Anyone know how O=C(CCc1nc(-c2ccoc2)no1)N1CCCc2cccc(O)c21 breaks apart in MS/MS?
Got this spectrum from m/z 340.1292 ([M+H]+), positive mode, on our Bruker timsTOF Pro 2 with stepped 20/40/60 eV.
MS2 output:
m/z 80.050; 11.3 | 82.029; 16.1 | 107.061; 28.0 | 109.040; 20.9 | 120.045; 35.6 | 122.060; 33.4 | 135.056; 53.5 | 148.076; 11.9 | 150.092; 69.4 | 163.051; 92.4 | 176.071; 10.5 | 186.092; 24.6 | 191.046; 100.0 | 232.098; 35.9 | 322.119; 61.1 | 340.130; 19.2
CCS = 179.5
